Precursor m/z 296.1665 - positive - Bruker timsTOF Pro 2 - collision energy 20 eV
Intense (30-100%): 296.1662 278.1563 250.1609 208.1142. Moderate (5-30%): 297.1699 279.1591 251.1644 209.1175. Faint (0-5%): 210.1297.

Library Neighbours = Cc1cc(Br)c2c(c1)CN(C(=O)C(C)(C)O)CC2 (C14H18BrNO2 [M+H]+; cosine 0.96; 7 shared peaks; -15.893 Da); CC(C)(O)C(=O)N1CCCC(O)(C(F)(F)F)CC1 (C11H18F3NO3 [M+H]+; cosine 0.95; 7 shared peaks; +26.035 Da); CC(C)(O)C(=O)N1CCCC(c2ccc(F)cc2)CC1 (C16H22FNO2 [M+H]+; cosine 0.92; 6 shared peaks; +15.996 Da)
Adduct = [M+H]+
Candidate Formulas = C11H26ClN5S (-1.8 ppm), C16H22FNO3 (+2.9 ppm), C12H21N7S (+4.4 ppm), C9H25N7S2 (-7.0 ppm); 18 CHNOPSFCl formulas within 10 ppm
Formula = C16H22FNO3
Smiles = COc1cccc(C2CCN(C(=O)C(C)(C)O)CC2)c1F
